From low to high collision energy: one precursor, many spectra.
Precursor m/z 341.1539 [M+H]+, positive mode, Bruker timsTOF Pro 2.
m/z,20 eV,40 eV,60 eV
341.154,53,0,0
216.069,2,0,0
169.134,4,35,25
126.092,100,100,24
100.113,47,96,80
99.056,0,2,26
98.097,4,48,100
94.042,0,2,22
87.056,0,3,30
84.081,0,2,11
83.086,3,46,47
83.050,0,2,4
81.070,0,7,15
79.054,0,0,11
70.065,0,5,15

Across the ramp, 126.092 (C7H12NO+) is the base peak at the low end and 98.097 (C6H12N+) at the high end.
1. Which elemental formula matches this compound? C16H24N2O4S
2. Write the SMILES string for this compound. CC1CCCCN1C(=O)NCCOc1ccc(S(C)(=O)=O)cc1
3. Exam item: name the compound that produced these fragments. N-[2-(4-methanesulfonylphenoxy)ethyl]-2-methylpiperidine-1-carboxamide
